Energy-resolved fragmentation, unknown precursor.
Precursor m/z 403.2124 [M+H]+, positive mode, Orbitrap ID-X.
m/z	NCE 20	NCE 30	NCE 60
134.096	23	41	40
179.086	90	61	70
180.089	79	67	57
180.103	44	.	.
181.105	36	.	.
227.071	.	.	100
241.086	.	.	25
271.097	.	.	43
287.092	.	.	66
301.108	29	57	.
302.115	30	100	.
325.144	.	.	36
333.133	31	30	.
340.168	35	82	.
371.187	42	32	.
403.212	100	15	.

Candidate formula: C23H30O6. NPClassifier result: Shikimates and Phenylpropanoids / Lignans. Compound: Schisanhenol. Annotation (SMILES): COc1cc2c(c(O)c1OC)-c1c(cc(OC)c(OC)c1OC)CC(C)C(C)C2. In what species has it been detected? Schisandra chinensis, Schisandra sphenanthera, Schisandra rubriflora and others.
